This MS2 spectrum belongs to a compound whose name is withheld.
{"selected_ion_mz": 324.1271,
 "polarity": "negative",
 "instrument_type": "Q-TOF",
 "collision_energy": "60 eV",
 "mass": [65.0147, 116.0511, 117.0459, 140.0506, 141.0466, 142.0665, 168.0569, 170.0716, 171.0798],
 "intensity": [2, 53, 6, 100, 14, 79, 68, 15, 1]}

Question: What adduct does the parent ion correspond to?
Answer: [M-H]-
Question: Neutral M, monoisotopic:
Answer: 325.1339
Question: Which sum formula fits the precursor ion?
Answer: C17H15FN5O-
Question: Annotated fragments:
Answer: 170.0716 C10H8N3-; 168.0569 C10H6N3-; 142.0665 C10H8N-; 140.0506 C10H6N-; 117.0459 C7H5N2-
Question: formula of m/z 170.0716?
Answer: C10H8N3-
Question: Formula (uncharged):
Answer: C17H16FN5O
Question: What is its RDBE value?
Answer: 12
Question: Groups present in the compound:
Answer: urea, benzene ring, pyridine, pyrazole, aryl fluoride
Question: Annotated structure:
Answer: O=C(NCc1cccnc1)Nc1ccnn1Cc1ccccc1F
